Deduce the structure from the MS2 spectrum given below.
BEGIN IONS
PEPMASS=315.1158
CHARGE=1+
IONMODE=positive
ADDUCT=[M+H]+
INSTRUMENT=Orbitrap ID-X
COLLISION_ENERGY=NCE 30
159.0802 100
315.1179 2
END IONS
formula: C17H18N2O2S
smiles: CC(=O)c1sc(NC(=O)c2ccc3c(c2)CCCC3)nc1C
